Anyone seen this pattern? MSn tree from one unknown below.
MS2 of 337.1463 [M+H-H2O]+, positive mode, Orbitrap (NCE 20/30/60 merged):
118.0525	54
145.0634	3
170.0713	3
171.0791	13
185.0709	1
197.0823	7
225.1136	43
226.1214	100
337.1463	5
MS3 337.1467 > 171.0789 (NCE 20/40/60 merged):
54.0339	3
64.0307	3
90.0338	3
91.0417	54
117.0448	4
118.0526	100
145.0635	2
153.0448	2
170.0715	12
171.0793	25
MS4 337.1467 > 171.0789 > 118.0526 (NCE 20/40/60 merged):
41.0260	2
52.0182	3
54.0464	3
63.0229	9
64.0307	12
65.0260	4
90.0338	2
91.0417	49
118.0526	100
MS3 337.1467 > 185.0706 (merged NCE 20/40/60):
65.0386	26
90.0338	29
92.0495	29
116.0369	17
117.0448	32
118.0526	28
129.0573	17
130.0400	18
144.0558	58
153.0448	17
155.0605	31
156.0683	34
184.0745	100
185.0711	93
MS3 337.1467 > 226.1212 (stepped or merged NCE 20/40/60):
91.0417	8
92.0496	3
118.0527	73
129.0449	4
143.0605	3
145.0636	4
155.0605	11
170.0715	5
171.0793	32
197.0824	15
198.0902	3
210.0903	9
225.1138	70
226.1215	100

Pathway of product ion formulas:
C19H18FN4O+ -(C9H9FNO)-> C10H9N3+ -(C3H3N)-> C7H6N2+
C19H18FN4O+ -(C6H4FO)-> C13H14N4+
- Give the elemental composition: C19H19FN4O2
- Report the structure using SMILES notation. CCc1nc(-c2ccccc2NC(=O)C(C)Oc2ccccc2F)n[nH]1
